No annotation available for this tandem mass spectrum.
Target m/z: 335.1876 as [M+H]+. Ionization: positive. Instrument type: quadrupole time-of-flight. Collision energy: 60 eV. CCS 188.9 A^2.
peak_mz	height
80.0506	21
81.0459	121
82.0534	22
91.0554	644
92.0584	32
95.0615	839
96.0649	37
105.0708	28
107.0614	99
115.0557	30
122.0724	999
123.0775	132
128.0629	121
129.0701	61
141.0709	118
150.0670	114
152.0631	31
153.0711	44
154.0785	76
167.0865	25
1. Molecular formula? C20H22N4O
2. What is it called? N-[(2-methylpyrimidin-4-yl)methyl]-3-phenyl-8-azabicyclo[3.2.1]oct-2-ene-8-carboxamide
3. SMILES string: Cc1nccc(CNC(=O)N2C3C=C(c4ccccc4)CC2CC3)n1
